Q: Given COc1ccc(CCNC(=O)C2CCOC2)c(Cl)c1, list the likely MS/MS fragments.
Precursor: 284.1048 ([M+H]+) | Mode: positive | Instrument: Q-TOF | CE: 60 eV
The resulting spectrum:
m/e	Relative intensity	ion
103.054	100	C8H7+
134.073	91
77.039	86	C6H5+
119.049	73	C8H7O+
118.042	71
90.046	67	C7H6+
91.054	62	C7H7+
133.065	46	C9H9O+
Ion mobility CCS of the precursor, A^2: 160.8
